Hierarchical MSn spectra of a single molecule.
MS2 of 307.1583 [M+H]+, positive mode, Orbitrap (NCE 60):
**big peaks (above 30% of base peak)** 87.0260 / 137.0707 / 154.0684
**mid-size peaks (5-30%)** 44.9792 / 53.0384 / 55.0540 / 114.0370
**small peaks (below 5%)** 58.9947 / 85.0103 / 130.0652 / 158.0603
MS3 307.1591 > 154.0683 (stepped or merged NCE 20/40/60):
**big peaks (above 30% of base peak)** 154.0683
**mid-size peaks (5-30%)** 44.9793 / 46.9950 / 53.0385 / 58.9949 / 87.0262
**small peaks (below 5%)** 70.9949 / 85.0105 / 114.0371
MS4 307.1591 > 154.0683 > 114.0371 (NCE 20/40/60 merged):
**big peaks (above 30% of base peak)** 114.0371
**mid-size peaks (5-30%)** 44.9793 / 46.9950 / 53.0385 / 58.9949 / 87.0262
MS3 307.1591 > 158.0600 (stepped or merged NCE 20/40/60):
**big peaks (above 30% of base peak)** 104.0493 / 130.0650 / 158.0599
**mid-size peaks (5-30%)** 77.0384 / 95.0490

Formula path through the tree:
C15H23N4OS+ -(C7H11N3O)-> C8H12NS+ -(C3H4)-> C5H8NS+
- Neutral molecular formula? C15H22N4OS
- Putative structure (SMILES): Cc1nc(C(C)(C)NC(=O)c2c(C)nn(C)c2C)sc1C
